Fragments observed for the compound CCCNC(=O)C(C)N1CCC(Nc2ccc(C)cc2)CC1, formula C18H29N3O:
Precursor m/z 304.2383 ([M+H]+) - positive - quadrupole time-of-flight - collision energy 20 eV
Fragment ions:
strong (over 30%): [197.166 [C11H21N2O+], 304.239 [C18H30N3O+]]
medium (5 to 30%): [98.097 [C6H12N+], 110.097 [C7H12N+], 160.113 [C11H14N+], 217.170 [C14H21N2+]]
weak (up to 5%): [143.118 [C7H15N2O+]]
